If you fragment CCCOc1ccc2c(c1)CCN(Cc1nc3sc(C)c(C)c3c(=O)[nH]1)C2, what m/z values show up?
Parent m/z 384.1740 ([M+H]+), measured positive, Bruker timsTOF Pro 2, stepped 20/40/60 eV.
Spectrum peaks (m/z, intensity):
121.0659 | 2.6; 133.0660 | 2.8; 135.0817 | 5.8; 151.0334 | 2.6; 162.0923 | 5.9; 166.0330 | 33.9; 193.0440 | 53.6; 204.1392 | 38.3; 222.0705 | 12.9; 384.1761 | 100.0
CCS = 202.7
